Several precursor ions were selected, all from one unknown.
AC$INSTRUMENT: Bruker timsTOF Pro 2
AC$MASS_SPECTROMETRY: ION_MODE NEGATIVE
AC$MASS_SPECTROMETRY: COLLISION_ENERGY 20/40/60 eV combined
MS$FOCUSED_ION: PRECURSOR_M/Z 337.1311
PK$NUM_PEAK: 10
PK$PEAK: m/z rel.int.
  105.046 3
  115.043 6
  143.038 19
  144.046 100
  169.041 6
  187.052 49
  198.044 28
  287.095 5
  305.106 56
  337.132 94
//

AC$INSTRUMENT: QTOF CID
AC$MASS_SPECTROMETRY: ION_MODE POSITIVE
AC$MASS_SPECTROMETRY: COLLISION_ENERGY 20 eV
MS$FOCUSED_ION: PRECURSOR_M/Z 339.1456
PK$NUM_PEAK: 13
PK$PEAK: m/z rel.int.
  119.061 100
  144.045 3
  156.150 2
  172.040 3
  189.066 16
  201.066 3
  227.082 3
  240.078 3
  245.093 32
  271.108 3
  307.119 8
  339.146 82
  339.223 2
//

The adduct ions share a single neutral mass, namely 338.1384 from 337.1311 as [M-H]-; 338.1383 from 339.1456 as [M+H]+.
Deduce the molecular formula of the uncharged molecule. C18H18N4O3. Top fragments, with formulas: from the [M+H]+ precursor, 307.119 C17H15N4O2+, 245.093 C13H13N2O3+, 189.066 C10H9N2O2+, 144.045 C9H6NO+, 119.061 C7H7N2+. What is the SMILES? COC1CC(c2ncc[nH]2)N(C(=O)c2cc(=O)c3ccccc3[nH]2)C1.
